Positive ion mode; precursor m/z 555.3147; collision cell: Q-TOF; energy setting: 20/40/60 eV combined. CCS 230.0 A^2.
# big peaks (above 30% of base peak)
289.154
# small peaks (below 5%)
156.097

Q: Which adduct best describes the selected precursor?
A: [2M+Na]+
Q: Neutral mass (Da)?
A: 266.1630
Q: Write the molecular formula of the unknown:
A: C14H22N2O3
Q: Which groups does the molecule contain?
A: amide
Q: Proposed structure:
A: Cc1noc(C)c1CN(C)C(=O)C(C)OCC1CC1
